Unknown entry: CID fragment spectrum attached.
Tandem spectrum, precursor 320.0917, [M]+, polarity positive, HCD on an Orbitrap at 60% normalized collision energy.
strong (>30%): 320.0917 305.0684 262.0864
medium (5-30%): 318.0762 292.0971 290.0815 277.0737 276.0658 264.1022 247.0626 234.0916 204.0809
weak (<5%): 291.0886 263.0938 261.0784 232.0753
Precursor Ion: C19H14NO4+
Formula: C19H14NO4+
Np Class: Alkaloids > Tyrosine alkaloids > Protoberberine alkaloids
Groups: benzene ring; pyridine
Smiles: c1c2c(cc3c1OCO3)-c1cc3cc4c(cc3c[n+]1CC2)OCO4
Name: Pseudocoptisine
Reported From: Thalictrum przewalskii
